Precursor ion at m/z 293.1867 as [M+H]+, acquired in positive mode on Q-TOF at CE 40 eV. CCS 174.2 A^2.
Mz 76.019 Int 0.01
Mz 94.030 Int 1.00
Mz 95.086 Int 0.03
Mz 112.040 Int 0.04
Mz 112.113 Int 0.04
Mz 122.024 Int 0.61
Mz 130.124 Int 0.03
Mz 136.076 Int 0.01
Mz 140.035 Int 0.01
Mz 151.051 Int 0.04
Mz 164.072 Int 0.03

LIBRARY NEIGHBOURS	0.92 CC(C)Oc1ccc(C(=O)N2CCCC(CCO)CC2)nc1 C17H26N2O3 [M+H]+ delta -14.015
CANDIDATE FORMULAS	C13H25FN2O4 (-1.4 ppm), C16H24N2O3 (+2.5 ppm), C14H21FN6 (-6.0 ppm), C16H24F4 (-6.8 ppm), C11H22F2N6O (-9.9 ppm); 14 CHNOPSFCl formulas within 10 ppm
FORMULA	C16H24N2O3
RDBE	6
GROUPS	amide, alcohol, pyridine, piperidine
SMILES	CC(C)Oc1ccc(C(=O)N2CCC(CO)CC2C)nc1
